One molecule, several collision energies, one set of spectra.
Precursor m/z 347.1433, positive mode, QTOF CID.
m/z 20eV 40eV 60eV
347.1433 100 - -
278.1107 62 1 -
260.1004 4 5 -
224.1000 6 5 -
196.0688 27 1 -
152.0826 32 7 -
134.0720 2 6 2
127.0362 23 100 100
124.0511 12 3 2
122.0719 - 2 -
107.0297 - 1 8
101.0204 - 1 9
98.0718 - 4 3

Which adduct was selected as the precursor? [M+H]+. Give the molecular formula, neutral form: C16H16F2N6O. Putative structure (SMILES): Cc1cnn(Cc2cc(F)ccc2F)c1NC(=O)CCn1cncn1.
